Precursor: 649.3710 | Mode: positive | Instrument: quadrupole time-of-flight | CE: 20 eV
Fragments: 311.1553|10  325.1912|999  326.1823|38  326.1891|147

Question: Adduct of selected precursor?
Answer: [2M+H]+
Question: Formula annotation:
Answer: C16H20N8
